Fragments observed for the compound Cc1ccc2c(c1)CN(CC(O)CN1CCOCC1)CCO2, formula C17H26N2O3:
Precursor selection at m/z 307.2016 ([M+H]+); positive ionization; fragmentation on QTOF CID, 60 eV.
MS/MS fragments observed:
70.0659 3 C4H8N+
72.0821 2 C4H10N+
77.0391 2 C6H5+
91.0554 3 C7H7+
100.0761 100 C5H10NO+
105.0708 4 C8H9+
119.0862 9 C9H11+
121.0653 6 C8H9O+
144.1027 26 C7H14NO2+
147.0812 3 C10H11O+
